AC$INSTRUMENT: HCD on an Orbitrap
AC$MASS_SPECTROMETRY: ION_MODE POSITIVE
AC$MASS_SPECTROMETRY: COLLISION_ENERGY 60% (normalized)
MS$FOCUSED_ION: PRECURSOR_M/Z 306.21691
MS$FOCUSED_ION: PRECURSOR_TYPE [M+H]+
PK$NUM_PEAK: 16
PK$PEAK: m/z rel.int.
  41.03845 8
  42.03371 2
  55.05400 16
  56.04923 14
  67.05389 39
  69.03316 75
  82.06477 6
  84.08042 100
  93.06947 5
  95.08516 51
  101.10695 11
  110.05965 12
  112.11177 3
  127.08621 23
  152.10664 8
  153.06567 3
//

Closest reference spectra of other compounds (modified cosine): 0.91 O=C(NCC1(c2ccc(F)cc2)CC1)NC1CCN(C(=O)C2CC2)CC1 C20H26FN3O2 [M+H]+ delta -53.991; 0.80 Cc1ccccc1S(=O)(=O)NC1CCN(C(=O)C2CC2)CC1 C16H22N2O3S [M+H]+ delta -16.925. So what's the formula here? C17H27N3O2. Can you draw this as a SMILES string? O=C(NCC1=CCCCC1)NC1CCN(C(=O)C2CC2)CC1. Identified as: 3-[(cyclohex-1-en-1-yl)methyl]-1-(1-cyclopropanecarbonylpiperidin-4-yl)urea.
